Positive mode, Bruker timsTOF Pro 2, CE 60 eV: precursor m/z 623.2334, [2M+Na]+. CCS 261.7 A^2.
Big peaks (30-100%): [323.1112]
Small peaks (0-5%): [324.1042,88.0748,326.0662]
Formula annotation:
C15H16N4O3
Fragment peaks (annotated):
323.1112 C15H16N4NaO3+
Putative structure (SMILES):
COc1cccc(-n2cc(C(=O)N3C4COCC3C4)nn2)c1
